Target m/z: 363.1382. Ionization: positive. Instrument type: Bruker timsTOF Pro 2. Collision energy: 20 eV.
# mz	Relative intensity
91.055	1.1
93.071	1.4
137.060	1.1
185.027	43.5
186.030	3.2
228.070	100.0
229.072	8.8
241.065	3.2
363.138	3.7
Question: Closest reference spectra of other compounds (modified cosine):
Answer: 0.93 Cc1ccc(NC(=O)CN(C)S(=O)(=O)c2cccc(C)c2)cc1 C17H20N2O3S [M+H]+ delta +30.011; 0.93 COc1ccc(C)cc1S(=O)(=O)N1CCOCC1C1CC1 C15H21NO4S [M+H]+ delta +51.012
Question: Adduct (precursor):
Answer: [M+H]+
Question: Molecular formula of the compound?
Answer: C18H22N2O4S
Question: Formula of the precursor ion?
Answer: C18H23N2O4S+
Question: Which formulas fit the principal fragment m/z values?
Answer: 228.070 C10H14NO3S+; 185.027 C8H9O3S+
Question: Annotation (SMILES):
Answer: COc1ccc(C)cc1S(=O)(=O)N(C)CC(=O)Nc1ccc(C)cc1
